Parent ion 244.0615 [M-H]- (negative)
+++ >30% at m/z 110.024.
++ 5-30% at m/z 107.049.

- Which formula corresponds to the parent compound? C13H11NO4
- Which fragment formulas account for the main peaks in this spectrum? 110.024 C5H4NO2-; 107.049 C7H7O-
- functional_groups: carboxylic acid; amide; benzene ring; furan
- Write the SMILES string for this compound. O=C(O)c1cccc(CNC(=O)c2ccco2)c1
- Instrument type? Bruker timsTOF Pro 2
- Collision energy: 40 eV
- Collision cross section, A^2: 173.8
